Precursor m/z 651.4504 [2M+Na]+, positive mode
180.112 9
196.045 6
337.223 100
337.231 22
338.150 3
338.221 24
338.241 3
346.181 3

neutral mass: 314.2318
formula: C15H30N4O3
precursor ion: C30H60N8NaO6+
groups: urea, piperidine
smiles: CCCC(CNC(=O)N1CCC(NC(=O)NC)CC1)OCC
instrument: Bruker timsTOF Pro 2
collision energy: 40 eV
ccs: 249.5
